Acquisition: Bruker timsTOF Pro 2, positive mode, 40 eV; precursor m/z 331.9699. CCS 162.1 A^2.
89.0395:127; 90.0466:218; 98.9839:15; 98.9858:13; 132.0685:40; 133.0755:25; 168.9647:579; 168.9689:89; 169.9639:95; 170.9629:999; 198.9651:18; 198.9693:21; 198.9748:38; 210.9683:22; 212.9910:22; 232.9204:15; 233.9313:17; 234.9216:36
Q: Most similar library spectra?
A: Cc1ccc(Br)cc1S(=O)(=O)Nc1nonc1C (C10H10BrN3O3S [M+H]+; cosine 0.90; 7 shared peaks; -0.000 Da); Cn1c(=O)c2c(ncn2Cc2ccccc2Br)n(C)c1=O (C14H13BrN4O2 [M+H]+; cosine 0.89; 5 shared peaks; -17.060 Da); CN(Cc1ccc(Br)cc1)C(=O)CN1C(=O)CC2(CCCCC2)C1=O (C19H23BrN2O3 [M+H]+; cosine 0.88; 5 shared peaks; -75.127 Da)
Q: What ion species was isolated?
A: [M+H]+
Q: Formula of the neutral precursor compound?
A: C10H10BrN3O3S
Q: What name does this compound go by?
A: 4-bromo-2-methyl-N-(4-methyl-1,2,5-oxadiazol-3-yl)benzene-1-sulfonamide
Q: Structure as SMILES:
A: Cc1cc(Br)ccc1S(=O)(=O)Nc1nonc1C
